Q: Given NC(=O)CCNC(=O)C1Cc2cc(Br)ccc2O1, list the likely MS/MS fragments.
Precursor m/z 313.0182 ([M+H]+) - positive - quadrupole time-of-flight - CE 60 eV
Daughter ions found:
# ProductMz int Ion
89.039 11 C7H5+
90.046 11 C7H6+
102.046 2 C8H6+
118.041 100 C8H6O+
168.966 10 C7H6Br+
196.961 4 C8H6BrO+
CCS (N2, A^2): 166.7
